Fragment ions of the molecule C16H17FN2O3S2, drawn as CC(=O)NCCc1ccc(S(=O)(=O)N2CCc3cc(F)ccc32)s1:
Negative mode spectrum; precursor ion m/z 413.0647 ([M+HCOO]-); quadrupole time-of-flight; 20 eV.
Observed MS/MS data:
166.0339, 5
168.0496, 5
172.9738, 21 [C6H5O2S2-]
200.0192, 4 [C8H7FNO2S-]
232.0102, 55 [C8H10NO3S2-]
296.0210, 24
308.0222, 15 [C14H11FNO2S2-]
367.0597, 100 [C16H16FN2O3S2-]
413.0647, 16
CCS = 182.5
